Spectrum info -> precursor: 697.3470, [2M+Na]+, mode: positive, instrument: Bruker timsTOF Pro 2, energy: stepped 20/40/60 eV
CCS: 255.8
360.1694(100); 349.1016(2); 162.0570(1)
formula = C20H23N3O2
rdbe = 11
groups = amide, aniline nitrogen, benzene ring
smiles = Cc1ccccc1C(=O)NCC(=O)N1CCN(C)c2ccccc2C1
